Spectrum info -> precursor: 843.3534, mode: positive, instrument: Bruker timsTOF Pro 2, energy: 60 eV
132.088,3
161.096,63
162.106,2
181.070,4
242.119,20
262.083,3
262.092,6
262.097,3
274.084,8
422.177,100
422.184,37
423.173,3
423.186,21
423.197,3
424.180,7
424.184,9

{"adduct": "[2M+H]+", "formula": "C20H22F3N5O2", "groups": "methoxy, tertiary amine, benzene ring, pyrrolidine, pyrimidine, trifluoromethyl", "smiles": "CCOc1cc(CN2CCCC2c2cccc(OC)c2)nc2nc(C(F)(F)F)nn12"}
